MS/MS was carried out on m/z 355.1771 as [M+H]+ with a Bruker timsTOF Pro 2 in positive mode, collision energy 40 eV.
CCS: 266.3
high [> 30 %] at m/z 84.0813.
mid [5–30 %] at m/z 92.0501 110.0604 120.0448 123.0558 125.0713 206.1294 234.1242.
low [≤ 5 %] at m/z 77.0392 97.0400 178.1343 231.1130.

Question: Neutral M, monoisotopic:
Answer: 354.1692
Question: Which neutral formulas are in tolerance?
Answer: C19H22N4O3 (+1.8 ppm), C11H26N6O5S (+3.6 ppm), C15H28ClFN2O4 (-6.6 ppm), C16H32ClO4P (-8.0 ppm); 53 CHNOPSFCl formulas within 10 ppm
Question: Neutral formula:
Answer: C19H22N4O3
Question: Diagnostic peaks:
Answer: 84.0813 = tetrahydropyridinium (piperidine type); 77.0392 = phenyl
Question: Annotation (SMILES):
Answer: c1ccc(NC(=O)C(=O)N2CCCCC2c2nnc(C3CCC3)o2)cc1
Question: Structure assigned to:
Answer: 2-[2-(5-cyclobutyl-1,3,4-oxadiazol-2-yl)piperidin-1-yl]-2-oxo-N-phenylacetamide
